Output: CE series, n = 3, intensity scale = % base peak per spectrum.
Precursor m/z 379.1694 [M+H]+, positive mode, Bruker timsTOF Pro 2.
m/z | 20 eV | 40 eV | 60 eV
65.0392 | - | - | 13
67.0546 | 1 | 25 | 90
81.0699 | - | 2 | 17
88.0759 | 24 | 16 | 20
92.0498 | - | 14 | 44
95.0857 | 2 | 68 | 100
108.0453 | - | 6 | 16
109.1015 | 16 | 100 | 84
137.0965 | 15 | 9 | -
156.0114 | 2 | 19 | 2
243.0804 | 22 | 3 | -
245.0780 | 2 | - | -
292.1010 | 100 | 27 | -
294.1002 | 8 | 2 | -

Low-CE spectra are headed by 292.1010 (C15H18NO3S+); high-CE spectra are headed by 95.0857 (C7H11+).
Candidate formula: C19H26N2O4S. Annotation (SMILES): O=C(CC1CC2CCC1C2)Nc1ccccc1S(=O)(=O)N1CCOCC1.
